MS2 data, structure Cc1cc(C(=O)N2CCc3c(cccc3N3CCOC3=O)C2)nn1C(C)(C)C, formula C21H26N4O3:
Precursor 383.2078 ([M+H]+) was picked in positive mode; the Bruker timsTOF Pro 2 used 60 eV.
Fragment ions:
(109.0401,100)(C5H5N2O+) (130.0657,8)(C9H8N+) (146.0970,5)(C10H12N+) (158.0971,9)(C11H12N+) (190.0864,7)(C11H12NO2+) (202.0865,13)(C12H12NO2+) (219.1131,6)(C12H15N2O2+)
Ion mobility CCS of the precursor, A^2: 196.6
